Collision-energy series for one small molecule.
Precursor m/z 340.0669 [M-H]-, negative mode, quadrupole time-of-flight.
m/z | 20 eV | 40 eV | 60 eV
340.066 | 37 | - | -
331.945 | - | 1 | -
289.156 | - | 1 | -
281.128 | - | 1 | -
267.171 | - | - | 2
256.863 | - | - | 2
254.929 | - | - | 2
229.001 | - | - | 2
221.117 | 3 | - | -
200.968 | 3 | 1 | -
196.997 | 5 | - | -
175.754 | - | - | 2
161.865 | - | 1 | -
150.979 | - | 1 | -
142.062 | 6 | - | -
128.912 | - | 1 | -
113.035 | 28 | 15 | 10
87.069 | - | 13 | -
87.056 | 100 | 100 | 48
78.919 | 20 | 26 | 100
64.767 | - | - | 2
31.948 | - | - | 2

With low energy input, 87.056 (C3H7N2O-) is the prominent product ion; with high energy input, 78.919 (Br-) is.
Q: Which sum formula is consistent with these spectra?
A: C14H20BrN3O2
Q: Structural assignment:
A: CNC(=O)CNC(=O)NCC(C)(C)c1cccc(Br)c1
